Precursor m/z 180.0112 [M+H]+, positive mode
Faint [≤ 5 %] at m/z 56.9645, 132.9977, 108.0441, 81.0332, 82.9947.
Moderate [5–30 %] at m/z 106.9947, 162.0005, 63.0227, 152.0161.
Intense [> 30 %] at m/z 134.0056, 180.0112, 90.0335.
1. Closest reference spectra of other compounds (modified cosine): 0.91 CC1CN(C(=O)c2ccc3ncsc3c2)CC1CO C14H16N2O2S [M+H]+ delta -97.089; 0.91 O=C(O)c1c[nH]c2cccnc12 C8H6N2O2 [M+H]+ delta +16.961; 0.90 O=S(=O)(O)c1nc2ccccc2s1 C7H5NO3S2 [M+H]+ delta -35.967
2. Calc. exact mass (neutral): 179.0041
3. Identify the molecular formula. C8H5NO2S
4. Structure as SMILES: O=C(O)c1csc2cccnc12
5. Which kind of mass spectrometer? Orbitrap ID-X
6. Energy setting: NCE 60
